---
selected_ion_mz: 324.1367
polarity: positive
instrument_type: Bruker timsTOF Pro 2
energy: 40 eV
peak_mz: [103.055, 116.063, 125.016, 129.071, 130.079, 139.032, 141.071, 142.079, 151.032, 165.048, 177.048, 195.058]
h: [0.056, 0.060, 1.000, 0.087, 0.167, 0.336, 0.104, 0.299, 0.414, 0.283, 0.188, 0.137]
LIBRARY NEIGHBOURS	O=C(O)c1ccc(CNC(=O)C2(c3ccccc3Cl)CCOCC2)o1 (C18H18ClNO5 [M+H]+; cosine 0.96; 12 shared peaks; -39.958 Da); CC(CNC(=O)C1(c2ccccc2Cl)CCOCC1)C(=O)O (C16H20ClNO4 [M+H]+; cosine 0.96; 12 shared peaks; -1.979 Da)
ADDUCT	[M+H]+
NEUTRAL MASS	323.1288
CANDIDATE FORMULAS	C9H22N7O2PS (+0.3 ppm), C17H22ClNO3 (+1.9 ppm), C10H21N5O5S (+9.5 ppm), C14H21F3NO2P (+10.0 ppm); 42 CHNOPSFCl formulas within 10 ppm
FORMULA	C17H22ClNO3
FRAGMENTS	151.032 C9H8Cl+, 139.032 C8H8Cl+, 125.016 C7H6Cl+
GROUPS	amide; benzene ring; aryl chloride
SMILES	C1C(OCC)CN1C(=O)C1(c2ccccc2Cl)CCOCC1
